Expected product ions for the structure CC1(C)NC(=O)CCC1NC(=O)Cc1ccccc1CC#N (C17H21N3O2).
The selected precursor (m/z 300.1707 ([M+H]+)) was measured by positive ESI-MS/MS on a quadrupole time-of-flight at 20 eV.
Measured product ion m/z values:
84.081 22
125.108 118
126.092 999
130.066 58
143.118 129
158.061 61
175.087 23
282.162 22
283.145 177
300.171 742
CCS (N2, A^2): 162.1
